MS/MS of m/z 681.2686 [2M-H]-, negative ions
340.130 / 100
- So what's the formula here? C18H19N3O4
- Which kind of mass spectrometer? Bruker timsTOF Pro 2
- Which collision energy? 20 eV
- Collision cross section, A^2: 247.3
